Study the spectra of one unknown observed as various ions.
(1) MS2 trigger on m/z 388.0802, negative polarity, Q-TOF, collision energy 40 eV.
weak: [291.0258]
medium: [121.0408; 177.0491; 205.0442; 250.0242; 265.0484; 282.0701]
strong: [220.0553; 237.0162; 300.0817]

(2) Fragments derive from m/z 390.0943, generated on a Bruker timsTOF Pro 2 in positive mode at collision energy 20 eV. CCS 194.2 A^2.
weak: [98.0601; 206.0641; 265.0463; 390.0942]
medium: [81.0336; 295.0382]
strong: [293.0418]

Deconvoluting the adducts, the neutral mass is 389.0875 from 388.0802 as [M-H]-, 389.0870 from 390.0943 as [M+H]+.
Question: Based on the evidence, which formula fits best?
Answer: C18H19N3O3S2
Question: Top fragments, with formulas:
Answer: from the [M-H]- precursor, 291.0258 C13H11N2O2S2-; 265.0484 C12H13N2OS2-; 237.0162 C10H9N2OS2-; 205.0442 C10H9N2OS-; 177.0491 C9H9N2S-
Question: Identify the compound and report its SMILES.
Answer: CC(Sc1nc2sc3c(c2c(=O)[nH]1)CCCC3)C(=O)NCc1ccco1
